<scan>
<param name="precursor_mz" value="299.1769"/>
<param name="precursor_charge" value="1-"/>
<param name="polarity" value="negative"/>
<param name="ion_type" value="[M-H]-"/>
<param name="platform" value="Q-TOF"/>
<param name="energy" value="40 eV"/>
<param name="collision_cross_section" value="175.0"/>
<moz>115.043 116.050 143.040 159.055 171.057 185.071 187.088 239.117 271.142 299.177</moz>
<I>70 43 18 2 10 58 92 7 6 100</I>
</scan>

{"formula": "C18H24N2O2", "smiles": "CCN(C(=O)c1ccc2[nH]ccc2c1)C1CCOC(C)(C)C1"}
